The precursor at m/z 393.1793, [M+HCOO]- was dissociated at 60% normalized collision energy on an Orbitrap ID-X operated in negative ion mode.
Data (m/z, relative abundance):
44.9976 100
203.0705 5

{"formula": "C18H20N8", "smiles": "c1cn(-c2cc(N3CCN(c4cc(C5CC5)ncn4)CC3)ncn2)cn1"}
